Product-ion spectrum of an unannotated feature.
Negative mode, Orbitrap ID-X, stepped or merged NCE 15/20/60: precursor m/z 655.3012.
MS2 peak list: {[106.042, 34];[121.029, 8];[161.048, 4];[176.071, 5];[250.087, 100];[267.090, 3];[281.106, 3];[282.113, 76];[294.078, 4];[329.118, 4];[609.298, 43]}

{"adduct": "[M+HCOO]-", "neutral_losses": "CH2O2 (formic acid from the adduct) to 609.298", "formula": "C37H42N2O6", "groups": "phenol; methoxy; tertiary amine; benzene ring", "name": "Liensinine", "smiles": "c1(OC)cc2c(cc1OC)CCN(C)C2Cc1ccc(O)c(Oc2cc3c(cc2OC)CCN(C)C3Cc2ccc(O)cc2)c1"}
